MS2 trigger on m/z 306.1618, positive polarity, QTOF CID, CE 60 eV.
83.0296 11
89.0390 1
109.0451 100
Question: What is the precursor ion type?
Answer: [M+H]+
Question: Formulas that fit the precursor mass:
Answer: C17H24NO2P (+0.2 ppm), C18H24ClNO (-0.4 ppm), C7H22F2N7O2P (+1.5 ppm), C16H20FN3O2 (+1.9 ppm), C14H19F4N3 (+9.9 ppm); 20 CHNOPSFCl formulas within 10 ppm
Question: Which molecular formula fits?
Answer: C16H20FN3O2
Question: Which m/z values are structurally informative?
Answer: 109.0451 = fluorobenzyl
Question: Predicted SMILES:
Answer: C(c1ccccc1F)C(C)N1CC(OCc2nc(C)no2)C1
